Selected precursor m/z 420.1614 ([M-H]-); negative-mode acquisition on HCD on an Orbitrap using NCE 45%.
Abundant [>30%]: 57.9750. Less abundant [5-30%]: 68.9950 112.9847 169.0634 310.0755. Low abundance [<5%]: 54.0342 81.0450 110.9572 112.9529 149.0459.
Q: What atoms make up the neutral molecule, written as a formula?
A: C21H23N7OS
Q: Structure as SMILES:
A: Cc1cccc(-c2nc3sc(N4CCCCC4)nn3c2NC(=O)c2ccnn2C)c1
